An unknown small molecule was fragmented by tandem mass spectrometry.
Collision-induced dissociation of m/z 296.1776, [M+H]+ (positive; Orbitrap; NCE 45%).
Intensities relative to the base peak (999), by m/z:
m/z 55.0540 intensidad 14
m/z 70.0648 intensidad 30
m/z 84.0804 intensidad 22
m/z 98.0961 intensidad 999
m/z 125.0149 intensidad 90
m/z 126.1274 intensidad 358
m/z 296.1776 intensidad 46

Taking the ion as [M+H]+, the neutral mass is 296.1776 - 1.0073 = 295.1703 Da.
formula_candidates=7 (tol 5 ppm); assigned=C17H26ClNO; error=+0.1 ppm; rdbe=5
Assigned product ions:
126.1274 C8H16N+, loss of C9H11ClO
125.0149 C7H6Cl+, loss of C10H21NO; chlorobenzyl
98.0961 C6H12N+, loss of C11H15ClO
The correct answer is Pitolisant, C17H26ClNO, SMILES Clc1ccc(CCCOCCCN2CCCCC2)cc1.
